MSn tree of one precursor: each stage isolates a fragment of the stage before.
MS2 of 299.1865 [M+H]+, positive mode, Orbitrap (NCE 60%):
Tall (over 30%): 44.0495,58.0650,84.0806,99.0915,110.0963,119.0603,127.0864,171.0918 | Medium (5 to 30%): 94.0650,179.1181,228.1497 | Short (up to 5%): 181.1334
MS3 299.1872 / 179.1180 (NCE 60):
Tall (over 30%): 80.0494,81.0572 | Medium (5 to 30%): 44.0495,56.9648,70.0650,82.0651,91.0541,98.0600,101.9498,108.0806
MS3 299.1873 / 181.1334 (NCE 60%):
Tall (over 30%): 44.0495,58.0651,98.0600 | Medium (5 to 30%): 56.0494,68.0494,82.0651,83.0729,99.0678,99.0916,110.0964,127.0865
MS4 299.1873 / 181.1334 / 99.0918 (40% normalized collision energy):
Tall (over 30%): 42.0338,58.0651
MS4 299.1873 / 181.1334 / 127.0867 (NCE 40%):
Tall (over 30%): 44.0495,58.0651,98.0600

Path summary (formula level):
C17H23N4O+, minus C7H8N2 gives C10H15N2O+
C17H23N4O+, minus C7H6N2 gives C10H17N2O+, minus C5H6O gives C5H11N2+
C17H23N4O+, minus C7H6N2 gives C10H17N2O+, minus C4H6 gives C6H11N2O+
Formula	C17H22N4O
Smiles	CN1CCC(N2CCC(c3c[nH]c4ncccc34)CC2)C1=O
